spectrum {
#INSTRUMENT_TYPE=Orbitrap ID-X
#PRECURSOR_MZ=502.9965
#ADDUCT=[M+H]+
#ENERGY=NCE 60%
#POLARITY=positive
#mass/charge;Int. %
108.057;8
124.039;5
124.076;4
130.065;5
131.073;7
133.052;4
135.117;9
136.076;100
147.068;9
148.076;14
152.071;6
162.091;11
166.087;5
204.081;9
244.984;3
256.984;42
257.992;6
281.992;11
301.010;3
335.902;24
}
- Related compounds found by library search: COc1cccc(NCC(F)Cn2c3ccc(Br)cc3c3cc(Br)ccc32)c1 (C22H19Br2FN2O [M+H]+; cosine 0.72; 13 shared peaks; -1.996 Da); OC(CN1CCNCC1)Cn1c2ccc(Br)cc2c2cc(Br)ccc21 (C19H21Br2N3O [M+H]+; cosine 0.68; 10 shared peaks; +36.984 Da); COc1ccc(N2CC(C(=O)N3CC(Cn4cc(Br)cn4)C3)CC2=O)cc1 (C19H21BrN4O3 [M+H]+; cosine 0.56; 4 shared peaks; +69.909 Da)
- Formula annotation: C22H20Br2N2O2
- In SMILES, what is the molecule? COc1cccc(NCC(O)Cn2c3ccc(Br)cc3c3cc(Br)ccc32)c1
- Name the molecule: P7C3-OMe
